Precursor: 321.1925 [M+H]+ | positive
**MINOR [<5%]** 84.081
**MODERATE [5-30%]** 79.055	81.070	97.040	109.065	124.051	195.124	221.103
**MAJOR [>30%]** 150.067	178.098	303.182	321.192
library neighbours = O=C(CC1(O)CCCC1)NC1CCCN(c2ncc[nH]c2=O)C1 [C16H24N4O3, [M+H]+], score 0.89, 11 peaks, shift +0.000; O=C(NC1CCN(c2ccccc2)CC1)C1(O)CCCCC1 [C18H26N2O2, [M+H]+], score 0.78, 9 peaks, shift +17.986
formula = C16H24N4O3
precursor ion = C16H25N4O3+
fragments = 303.182 C16H23N4O2+, 221.103 C10H13N4O2+, 195.124 C9H15N4O+, 178.098 C9H12N3O+, 150.067 C7H8N3O+, 124.051 C5H6N3O+, 109.065 C7H9O+, 81.070 C6H9+
rdbe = 7
groups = amide; alcohol; piperidine
smiles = O=C(NC1CCCN(c2ncc[nH]c2=O)C1)C1(O)CCCCC1
name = 1-hydroxy-N-[1-(3-oxo-3,4-dihydropyrazin-2-yl)piperidin-3-yl]cyclohexane-1-carboxamide
instrument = Bruker timsTOF Pro 2
collision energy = 20/40/60 eV combined
ccs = 177.0
